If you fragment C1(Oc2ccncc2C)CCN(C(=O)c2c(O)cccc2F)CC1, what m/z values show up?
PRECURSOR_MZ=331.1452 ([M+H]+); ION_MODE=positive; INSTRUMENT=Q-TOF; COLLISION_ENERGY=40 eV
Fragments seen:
110.060 999
84.081 220
139.019 166
168.046 22
